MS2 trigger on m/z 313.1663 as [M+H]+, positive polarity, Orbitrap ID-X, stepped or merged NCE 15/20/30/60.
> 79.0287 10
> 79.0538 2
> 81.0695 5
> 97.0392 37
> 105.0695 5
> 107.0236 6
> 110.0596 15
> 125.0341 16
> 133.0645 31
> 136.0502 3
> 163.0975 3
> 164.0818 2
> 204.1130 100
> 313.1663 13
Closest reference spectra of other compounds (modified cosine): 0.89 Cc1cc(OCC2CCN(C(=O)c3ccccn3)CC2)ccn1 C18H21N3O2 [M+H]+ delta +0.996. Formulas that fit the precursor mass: C9H22ClFN8O (+0.4 ppm), C17H20N4O2 (+1.3 ppm), C14H21FN4O3 (-2.4 ppm), C14H24ClF3N2 (+3.2 ppm), C16H25ClN2O2 (-4.6 ppm); 15 CHNOPSFCl formulas within 5 ppm. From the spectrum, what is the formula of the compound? C17H20N4O2. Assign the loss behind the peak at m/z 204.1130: C6H7NO. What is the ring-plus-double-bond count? 10. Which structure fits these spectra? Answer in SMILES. Cc1cnccc1OCC1CCN(C(=O)c2cnccn2)CC1.
